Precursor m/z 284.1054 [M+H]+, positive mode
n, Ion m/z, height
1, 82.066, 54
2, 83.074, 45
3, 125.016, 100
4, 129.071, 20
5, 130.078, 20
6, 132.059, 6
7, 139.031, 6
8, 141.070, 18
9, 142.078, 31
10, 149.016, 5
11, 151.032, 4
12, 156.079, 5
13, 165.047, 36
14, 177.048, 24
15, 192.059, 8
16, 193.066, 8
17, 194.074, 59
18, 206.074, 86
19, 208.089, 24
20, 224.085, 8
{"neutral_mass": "283.0975", "candidate_formulas": "C10H19FNO5P (-1.3 ppm), C14H18ClNO3 (+2.1 ppm), C10H19F2N3S2 (-2.6 ppm), C9H19Cl2N5O (+5.1 ppm), C8H13N9OS (+6.2 ppm); 30 CHNOPSFCl formulas within 10 ppm", "formula": "C14H18ClNO3", "precursor_ion": "C14H19ClNO3+", "fragments": "208.089 C12H15ClN+; 206.074 C12H13ClN+; 194.074 C11H13ClN+; 165.047 C10H10Cl+; 142.078 C11H10+; 125.016 C7H6Cl+; 83.074 C5H9N+; 82.066 C5H8N+", "diagnostic_ions": "125.016 = chlorobenzyl", "rdbe": "6", "smiles": "COCC(=O)N1CCC(O)(Cc2cccc(Cl)c2)C1", "name": "1-{3-[(3-chlorophenyl)methyl]-3-hydroxypyrrolidin-1-yl}-2-methoxyethan-1-one", "instrument": "Bruker timsTOF Pro 2", "collision_energy": "40 eV", "ccs": "165.3"}
